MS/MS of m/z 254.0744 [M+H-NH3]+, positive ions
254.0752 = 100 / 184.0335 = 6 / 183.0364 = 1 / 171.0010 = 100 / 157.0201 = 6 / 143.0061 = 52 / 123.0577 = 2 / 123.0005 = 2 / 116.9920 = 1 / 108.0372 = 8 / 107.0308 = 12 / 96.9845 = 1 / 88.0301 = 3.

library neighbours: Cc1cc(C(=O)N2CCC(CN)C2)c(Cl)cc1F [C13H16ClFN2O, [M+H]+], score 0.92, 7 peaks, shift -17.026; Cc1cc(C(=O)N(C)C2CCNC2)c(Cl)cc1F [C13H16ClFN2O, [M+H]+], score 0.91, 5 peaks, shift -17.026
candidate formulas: C13H16ClFN2O (+0.6 ppm), C11H12F2N4O2 (+3.1 ppm), C10H17ClF2N2O2 (-3.7 ppm), C16H15ClN2 (+4.8 ppm), C11H21ClFO2P (-5.6 ppm); 25 CHNOPSFCl formulas within 10 ppm
formula: C13H16ClFN2O
groups: amide, primary amine, benzene ring, pyrrolidine, aryl fluoride, aryl chloride
smiles: C(=O)(c1cc(C)c(F)cc1Cl)N1CCCC1CN
instrument: Bruker timsTOF Pro 2
collision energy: 20/40/60 eV combined
ccs: 151.1
